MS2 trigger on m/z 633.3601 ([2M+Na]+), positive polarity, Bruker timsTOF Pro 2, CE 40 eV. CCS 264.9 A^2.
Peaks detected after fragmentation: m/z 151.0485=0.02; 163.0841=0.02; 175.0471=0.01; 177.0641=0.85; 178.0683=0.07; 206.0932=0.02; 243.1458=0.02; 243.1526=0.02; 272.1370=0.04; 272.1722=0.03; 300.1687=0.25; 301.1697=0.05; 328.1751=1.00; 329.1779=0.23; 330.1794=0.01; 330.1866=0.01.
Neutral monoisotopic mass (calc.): 305.1852. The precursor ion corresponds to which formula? C30H46N10NaO4+. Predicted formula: C15H23N5O2. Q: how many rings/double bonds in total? 7. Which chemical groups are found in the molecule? amide. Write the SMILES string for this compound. CN(C)C(=O)Cn1cc(C(=O)N(C)C(C2CC2)C2CC2)nn1.
